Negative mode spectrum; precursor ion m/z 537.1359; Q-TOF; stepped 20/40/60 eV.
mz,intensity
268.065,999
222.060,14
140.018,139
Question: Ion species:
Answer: [2M-H]-
Question: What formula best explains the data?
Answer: C12H15NO4S
Question: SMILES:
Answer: Cc1cscc1C(=O)N1CCC(O)(C(=O)O)CC1
